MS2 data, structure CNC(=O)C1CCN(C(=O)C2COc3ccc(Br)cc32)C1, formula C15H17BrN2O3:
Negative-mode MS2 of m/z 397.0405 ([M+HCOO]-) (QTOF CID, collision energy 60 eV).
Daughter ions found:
masses <- c(78.918, 84.046, 127.089, 196.959)
heights <- c(100, 52, 15, 18)
